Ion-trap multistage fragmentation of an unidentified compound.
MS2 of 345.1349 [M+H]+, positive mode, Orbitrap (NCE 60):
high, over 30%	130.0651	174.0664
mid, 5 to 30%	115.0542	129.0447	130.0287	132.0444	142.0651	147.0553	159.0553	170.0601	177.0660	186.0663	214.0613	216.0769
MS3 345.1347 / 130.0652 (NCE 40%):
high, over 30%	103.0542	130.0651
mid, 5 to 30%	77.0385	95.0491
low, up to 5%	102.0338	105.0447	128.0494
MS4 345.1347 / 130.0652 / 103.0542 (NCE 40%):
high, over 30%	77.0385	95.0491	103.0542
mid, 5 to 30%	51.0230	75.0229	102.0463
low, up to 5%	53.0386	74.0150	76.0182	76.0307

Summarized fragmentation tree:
C20H17N4O2+, minus C11H9N3O2 gives C9H8N+, minus CHN gives C8H7+
{"formula": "C20H16N4O2", "name": "Glyantrypine", "smiles": "O=C1NCc2nc3ccccc3c(=O)n2C1Cc1c[nH]c2ccccc12", "reported_from": "Aspergillus clavatus"}
